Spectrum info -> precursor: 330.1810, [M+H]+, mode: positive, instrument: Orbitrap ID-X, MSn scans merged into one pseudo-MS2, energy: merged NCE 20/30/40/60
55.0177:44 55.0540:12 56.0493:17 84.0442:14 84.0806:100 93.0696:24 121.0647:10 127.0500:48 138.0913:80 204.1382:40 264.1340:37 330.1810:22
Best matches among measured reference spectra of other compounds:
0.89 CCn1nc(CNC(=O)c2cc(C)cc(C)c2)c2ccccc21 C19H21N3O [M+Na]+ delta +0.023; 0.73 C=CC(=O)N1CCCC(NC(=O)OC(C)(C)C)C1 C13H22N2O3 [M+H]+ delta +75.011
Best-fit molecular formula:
C18H23N3O3
Top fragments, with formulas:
264.1340 C13H18N3O3+, 204.1382 C13H18NO+, 138.0913 C8H12NO+, 127.0500 C5H7N2O2+, 93.0696 C7H9+, 84.0806 C5H10N+, 56.0493 C3H6N+, 55.0177 C3H3O+
Predicted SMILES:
COc1cnc(OC2CCN(C(=O)C3CC4C=CC3C4)CC2)nc1
State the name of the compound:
2-[(1-{bicyclo[2.2.1]hept-5-ene-2-carbonyl}piperidin-4-yl)oxy]-5-methoxypyrimidine
